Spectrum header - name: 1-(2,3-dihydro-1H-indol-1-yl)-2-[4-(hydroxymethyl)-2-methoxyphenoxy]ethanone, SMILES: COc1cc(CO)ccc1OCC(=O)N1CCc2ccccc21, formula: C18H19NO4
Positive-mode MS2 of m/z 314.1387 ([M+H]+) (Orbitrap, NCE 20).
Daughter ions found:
161.0836 100
314.1390 64
160.0757 55
132.0808 53
177.0548 36
296.1287 29
137.0598 25
118.0651 16
284.1288 13
120.0807 12
167.0704 11
252.1021 11
